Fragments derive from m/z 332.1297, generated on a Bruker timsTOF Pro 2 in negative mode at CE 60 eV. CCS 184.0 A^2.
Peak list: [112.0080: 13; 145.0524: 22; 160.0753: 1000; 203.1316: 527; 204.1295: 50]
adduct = [M-H]-
formula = C14H19N7OS
groups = thioether, pyrimidine
smiles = CCCCc1c(C)nc2nc(SCc3nc(=O)[nH][nH]3)nn2c1C
